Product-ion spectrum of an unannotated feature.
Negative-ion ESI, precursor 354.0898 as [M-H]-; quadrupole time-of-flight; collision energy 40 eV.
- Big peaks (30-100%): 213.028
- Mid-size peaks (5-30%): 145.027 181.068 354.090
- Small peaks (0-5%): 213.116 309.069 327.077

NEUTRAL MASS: 355.0966
PRECURSOR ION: C16H15F3N3OS-
FRAGMENTS: 145.027 C7H4F3-
FORMULA: C16H16F3N3OS
RDBE: 9
GROUPS: amide, secondary amine, benzene ring, piperidine, thiazole, trifluoromethyl
SMILES: O=C(Nc1ncc(C2CCNCC2)s1)c1ccc(C(F)(F)F)cc1
NAME: N-[5-(piperidin-4-yl)-1,3-thiazol-2-yl]-4-(trifluoromethyl)benzamide
